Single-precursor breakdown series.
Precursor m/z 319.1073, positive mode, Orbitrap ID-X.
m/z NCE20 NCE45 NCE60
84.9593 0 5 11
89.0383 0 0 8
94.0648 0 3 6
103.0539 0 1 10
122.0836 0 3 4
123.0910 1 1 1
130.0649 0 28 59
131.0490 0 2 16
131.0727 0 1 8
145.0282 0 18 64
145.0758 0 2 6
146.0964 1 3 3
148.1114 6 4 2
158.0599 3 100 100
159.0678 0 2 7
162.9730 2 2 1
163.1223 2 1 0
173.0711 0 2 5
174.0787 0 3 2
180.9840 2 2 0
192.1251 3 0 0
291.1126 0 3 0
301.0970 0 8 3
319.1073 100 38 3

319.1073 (C19H15N2O3+) is most intense at low collision energy but is overtaken by 158.0599 (C10H8NO+) at high collision energy.
Q: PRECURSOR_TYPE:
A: [M+H]+
Q: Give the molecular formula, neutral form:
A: C19H14N2O3
Q: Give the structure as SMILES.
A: O=C(NCc1ccc(-c2ccco2)nc1)c1cc2ccccc2o1
